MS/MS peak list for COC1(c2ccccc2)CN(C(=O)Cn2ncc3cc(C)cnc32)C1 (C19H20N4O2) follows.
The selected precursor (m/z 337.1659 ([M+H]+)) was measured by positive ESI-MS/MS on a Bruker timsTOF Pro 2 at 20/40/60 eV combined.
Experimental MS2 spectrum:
91.0550; 3 <C7H7+> | 92.0503; 9 | 115.0547; 3 <C9H7+> | 117.0537; 7 | 118.0632; 4 | 119.0611; 10 | 132.0814; 6 <C9H10N+> | 144.0813; 6 <C10H10N+> | 146.0717; 100 <C8H8N3+> | 174.0666; 4 <C9H8N3O+> | 248.1188; 3 | 305.1405; 8 <C18H17N4O+> | 337.1667; 16 <C19H21N4O2+>
CCS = 184.9
